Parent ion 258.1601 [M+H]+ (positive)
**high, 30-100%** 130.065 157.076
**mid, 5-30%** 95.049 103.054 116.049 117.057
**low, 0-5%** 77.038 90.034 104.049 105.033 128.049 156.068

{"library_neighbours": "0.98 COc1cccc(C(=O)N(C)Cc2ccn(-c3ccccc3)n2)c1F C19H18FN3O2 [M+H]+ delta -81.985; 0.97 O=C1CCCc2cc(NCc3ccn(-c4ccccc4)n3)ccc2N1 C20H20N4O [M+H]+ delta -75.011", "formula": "C15H19N3O", "diagnostic_ions": "77.038 = phenyl", "smiles": "OC1CCN(Cc2ccn(-c3ccccc3)n2)CC1", "instrument": "Orbitrap ID-X", "collision_energy": "60% (normalized)"}
